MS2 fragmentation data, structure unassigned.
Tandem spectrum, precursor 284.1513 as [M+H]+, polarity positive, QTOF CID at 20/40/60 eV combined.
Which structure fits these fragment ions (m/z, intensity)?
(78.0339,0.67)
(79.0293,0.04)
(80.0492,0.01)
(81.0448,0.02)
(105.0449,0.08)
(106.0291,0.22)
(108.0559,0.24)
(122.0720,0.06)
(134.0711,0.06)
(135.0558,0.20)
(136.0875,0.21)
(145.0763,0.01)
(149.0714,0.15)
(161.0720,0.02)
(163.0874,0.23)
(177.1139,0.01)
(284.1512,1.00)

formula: C15H17N5O
smiles: O=C(c1ccccn1)N1CCCN(c2ncccn2)CC1
